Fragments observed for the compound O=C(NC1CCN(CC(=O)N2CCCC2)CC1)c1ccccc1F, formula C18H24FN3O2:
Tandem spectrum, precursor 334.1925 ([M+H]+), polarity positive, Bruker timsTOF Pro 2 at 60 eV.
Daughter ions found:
| m/z | rel. int. | ion |
|---|---|---|
| 75.023 | 25 | C6H3+ |
| 84.081 | 20 | C5H10N+ |
| 95.030 | 152 | C6H4F+ |
| 96.081 | 23 | C6H10N+ |
| 123.024 | 999 | C7H4FO+ |
| 192.082 | 107 | C11H11FNO+ |
Ion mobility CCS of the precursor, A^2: 185.3
